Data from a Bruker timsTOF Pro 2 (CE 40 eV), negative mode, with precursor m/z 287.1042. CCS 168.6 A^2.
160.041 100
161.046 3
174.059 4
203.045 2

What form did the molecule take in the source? [M-H]-
Which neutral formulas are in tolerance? C7H18ClFN6O3 (+0.6 ppm), C15H16N2O4 (+1.6 ppm), C13H18F2N2OS (+2.4 ppm); 38 CHNOPSFCl formulas within 10 ppm
Deduce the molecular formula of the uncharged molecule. C15H16N2O4
Compound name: 2-methyl-1,3-dioxo-N-[(1r,3s)-3-hydroxy-3-methylcyclobutyl]-2,3-dihydro-1H-isoindole-5-carboxamide
Translate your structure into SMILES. CN1C(=O)c2ccc(C(=O)NC3CC(C)(O)C3)cc2C1=O
